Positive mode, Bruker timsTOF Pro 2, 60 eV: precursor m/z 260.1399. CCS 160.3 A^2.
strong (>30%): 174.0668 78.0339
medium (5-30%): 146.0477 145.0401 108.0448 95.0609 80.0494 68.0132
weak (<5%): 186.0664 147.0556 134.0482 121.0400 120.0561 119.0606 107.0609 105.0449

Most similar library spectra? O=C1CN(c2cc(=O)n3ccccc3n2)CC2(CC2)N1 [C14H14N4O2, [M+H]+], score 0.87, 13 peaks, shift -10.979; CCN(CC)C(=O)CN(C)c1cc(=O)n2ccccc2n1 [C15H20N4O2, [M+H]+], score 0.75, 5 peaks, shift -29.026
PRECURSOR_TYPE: [M+H]+
Candidate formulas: C7H17N9S (-0.5 ppm), C14H17N3O2 (+2.1 ppm), C12H22NO3P (-4.3 ppm), C11H21ClF3N (+4.5 ppm), C7H14FN9O (+8.1 ppm); 12 CHNOPSFCl formulas within 10 ppm
Determine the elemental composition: C14H17N3O2
Annotated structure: CC1CN(c2cc(=O)n3ccccc3n2)CC(C)O1
